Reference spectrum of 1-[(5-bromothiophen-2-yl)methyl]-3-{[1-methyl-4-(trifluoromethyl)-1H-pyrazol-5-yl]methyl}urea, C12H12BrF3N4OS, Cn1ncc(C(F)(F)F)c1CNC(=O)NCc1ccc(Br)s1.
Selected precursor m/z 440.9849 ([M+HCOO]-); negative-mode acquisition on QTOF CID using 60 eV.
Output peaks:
m/z 78.919 <1000> [Br-]; 102.017 <31>; 110.007 <200> [C5H4NS-]; 122.022 <199>; 149.033 <24> [C5H4F3N2-]; 165.023 <52>.
Ion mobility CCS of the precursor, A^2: 186.7
